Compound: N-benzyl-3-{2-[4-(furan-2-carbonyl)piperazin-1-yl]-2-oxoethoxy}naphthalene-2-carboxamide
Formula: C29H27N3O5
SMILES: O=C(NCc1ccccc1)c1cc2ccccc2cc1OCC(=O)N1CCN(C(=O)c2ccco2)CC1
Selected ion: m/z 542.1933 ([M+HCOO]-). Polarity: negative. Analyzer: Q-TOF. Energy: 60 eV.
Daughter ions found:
104.051 169
127.056 260
143.051 999
155.050 236
171.045 57
179.083 193
183.046 588
194.063 36
225.043 40
260.109 217
276.103 692
277.114 41
CCS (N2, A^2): 228.3
